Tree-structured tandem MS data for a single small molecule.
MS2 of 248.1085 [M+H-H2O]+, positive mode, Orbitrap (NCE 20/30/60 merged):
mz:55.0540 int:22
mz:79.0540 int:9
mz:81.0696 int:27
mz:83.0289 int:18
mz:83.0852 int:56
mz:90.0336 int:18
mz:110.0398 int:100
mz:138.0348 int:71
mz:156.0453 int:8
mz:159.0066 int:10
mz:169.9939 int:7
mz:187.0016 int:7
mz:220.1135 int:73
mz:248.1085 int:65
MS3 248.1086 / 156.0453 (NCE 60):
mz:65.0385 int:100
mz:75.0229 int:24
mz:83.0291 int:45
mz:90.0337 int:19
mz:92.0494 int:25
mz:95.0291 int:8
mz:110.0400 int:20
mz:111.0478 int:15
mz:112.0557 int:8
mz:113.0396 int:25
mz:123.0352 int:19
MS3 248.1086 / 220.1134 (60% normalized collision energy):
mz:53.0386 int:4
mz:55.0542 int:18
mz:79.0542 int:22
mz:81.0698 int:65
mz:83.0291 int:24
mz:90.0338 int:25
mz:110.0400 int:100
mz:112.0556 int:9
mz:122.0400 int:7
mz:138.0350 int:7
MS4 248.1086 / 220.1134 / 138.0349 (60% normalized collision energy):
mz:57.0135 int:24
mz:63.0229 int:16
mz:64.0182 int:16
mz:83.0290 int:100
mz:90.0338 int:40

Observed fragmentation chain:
C14H15FNO2+, minus CO gives C13H15FNO+, minus C6H10 gives C7H5FNO+
- What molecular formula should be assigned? C14H16FNO3
- Structure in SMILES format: O=C(O)C1CCCCC1C(=O)Nc1ccccc1F
- Putative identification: 2-[(2-fluorophenyl)carbamoyl]cyclohexane-1-carboxylic acid
